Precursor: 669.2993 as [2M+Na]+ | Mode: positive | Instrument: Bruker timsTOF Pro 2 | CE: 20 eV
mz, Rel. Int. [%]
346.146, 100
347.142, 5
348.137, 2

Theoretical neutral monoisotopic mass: 323.1555. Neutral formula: C17H25NO3S.
